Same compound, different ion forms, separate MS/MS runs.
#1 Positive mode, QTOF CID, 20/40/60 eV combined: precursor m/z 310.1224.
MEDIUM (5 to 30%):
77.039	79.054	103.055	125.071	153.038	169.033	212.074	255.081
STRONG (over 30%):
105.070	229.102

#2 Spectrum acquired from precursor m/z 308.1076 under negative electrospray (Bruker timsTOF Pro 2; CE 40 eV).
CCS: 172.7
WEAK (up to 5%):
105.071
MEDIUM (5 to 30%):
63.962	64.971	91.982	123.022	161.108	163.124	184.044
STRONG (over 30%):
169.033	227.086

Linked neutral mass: 309.1151 from 310.1224 as [M+H]+; 309.1149 from 308.1076 as [M-H]-
- What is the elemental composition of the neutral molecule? C14H19N3O3S
- Identify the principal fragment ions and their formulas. from the [M-H]- precursor, 227.086 C10H15N2O2S-, 184.044 C8H10NO2S-, 169.033 C8H9O2S-, 123.022 C2H7N2O2S-, 91.982 CH2NO2S-
- Annotated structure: S(=O)(=O)(NCCNC(=O)NCC#C)c1cc(C)ccc1C
